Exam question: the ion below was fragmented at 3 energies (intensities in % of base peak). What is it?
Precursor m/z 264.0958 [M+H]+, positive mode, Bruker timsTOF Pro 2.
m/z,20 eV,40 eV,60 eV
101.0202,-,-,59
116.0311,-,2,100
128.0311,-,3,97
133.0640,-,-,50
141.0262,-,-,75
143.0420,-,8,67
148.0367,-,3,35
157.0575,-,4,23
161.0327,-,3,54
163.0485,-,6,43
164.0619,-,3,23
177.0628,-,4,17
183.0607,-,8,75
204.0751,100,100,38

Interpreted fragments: 204.0751 C8H9F3N3+, 164.0619 C8H7FN3+, 163.0485 C6H6F3N2+, 161.0327 C6H4F3N2+, 157.0575 C7H7F2N2+, 143.0420 C6H5F2N2+, 141.0262 C6H3F2N2+, 128.0311 C6H4F2N+
So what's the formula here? C10H12F3N3O2
Proposed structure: Cc1cc(C(F)(F)F)nc(N(C)CCC(=O)O)n1
